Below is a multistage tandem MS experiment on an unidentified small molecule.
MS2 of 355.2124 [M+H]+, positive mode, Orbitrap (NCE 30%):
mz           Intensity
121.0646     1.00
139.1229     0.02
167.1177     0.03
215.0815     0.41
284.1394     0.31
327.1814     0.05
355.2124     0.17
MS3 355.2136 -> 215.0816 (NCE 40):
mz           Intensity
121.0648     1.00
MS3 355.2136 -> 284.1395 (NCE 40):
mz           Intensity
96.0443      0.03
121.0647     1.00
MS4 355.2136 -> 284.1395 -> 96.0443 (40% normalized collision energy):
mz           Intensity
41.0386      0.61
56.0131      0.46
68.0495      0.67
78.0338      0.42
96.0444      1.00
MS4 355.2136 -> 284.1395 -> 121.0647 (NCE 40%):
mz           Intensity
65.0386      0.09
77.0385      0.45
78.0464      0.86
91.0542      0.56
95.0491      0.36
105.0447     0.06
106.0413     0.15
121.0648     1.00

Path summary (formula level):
C20H27N4O2+ -(C8H16N2)-> C12H11N2O2+
C20H27N4O2+ -(C4H9N)-> C16H18N3O2+ -(C11H12N2O)-> C5H6NO+
C20H27N4O2+ -(C4H9N)-> C16H18N3O2+ -(C8H9N3O)-> C8H9O+
Elemental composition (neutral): C20H26N4O2
Candidate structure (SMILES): COc1ccc(Cn2cc(C(=O)N3CCC(N4CCCC4)C3)cn2)cc1
